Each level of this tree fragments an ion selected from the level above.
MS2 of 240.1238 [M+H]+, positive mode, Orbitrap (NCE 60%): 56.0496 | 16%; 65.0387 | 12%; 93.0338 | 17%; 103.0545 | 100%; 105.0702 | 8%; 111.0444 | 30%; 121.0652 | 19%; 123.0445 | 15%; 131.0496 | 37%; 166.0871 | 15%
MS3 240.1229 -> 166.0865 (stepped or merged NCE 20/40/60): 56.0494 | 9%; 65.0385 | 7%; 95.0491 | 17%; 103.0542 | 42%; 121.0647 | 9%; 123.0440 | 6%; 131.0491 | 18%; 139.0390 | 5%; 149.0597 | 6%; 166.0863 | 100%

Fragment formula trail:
C12H18NO4+ -(C3H6O2)-> C9H12NO2+
What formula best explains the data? C12H17NO4
Chemical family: Benzene and substituted derivatives / Phenethylamines
Write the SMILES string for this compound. CCOC(=O)C(C)(N)Cc1ccc(O)c(O)c1
Record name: Methyldopate
